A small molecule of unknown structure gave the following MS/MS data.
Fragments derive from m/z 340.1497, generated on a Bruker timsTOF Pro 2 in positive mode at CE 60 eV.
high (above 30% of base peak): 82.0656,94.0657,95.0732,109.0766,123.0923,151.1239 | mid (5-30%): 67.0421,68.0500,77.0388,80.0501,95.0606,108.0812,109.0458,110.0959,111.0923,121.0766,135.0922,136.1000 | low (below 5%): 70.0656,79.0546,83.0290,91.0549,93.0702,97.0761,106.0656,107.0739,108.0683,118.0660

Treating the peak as [M+H]+ leaves a neutral of 340.1497 - 1.0073 = 339.1424 Da.
10 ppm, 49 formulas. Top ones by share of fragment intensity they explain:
C9H22FN9S2 +0.2 ppm, 100%
C14H16F3N7 +1.5 ppm, 100%
C16H22FN3O2S +2.2 ppm, 100%
Fragment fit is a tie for C16H22FN3O2S and C14H16F3N7. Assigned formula C16H22FN3O2S (+2.2 ppm, RDBE 7).
Consistent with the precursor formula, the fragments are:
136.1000 C8H12N2+, loss of C8H11FNO2S
135.0922 C8H11N2+, loss of C8H12FNO2S
121.0766 C7H9N2+, loss of C9H14FNO2S
111.0923 C6H11N2+, loss of C10H12FNO2S
109.0458 C7H6F+, loss of C9H17N3O2S; fluorobenzyl
108.0812 C7H10N+, loss of C9H13FN2O2S
94.0657 C6H8N+, loss of C10H15FN2O2S
Final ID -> Cc1ccc(F)cc1S(=O)(=O)NC(C)Cc1c(C)nn(C)c1C | C16H22FN3O2S
